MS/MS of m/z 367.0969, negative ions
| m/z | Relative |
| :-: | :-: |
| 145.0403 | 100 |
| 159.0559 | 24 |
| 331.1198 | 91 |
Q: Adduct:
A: [M+Cl]-
Q: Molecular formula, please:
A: C19H16N4O2
Q: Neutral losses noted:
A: ClH (hydrogen chloride) to 331.1198
Q: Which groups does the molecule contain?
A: amide; nitrile; benzene ring
Q: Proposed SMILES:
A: CC(Cc1nc(-c2ccccc2)no1)NC(=O)c1cccc(C#N)c1
Q: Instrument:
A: Orbitrap ID-X
Q: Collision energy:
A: 15% (normalized)
